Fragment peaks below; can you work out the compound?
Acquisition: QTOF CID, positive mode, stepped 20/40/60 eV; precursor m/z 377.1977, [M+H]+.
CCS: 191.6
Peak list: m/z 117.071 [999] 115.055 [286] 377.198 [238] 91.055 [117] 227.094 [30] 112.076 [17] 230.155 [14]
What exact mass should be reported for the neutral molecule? 376.1899. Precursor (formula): C22H25N4O2+. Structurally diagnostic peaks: 91.055 = benzyl/tropylium. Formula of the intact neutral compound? C22H24N4O2. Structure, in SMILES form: COC1(c2nc(-c3ccccn3)no2)CCN(CC=Cc2ccccc2)CC1.
